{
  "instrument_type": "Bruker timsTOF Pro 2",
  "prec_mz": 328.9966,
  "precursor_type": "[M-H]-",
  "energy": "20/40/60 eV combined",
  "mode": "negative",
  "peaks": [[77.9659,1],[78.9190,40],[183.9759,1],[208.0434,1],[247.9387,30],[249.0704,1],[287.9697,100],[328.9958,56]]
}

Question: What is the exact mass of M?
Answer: 330.0038
Question: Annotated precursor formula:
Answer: C12H14BrN2O2S-
Question: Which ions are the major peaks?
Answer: 287.9697 C10H11BrNO2S-, 247.9387 C7H7BrNO2S-, 78.9190 Br-
Question: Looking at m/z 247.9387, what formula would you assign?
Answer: C7H7BrNO2S-
Question: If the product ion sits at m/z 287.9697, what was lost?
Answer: C2H3N
Question: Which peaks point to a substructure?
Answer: 78.9190 = bromide
Question: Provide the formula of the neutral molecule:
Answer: C12H15BrN2O2S
Question: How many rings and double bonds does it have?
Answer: 6
Question: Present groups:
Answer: nitrile, sulfonamide, benzene ring, aryl bromide
Question: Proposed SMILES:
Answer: CCC(CC#N)NS(=O)(=O)c1cccc(C)c1Br
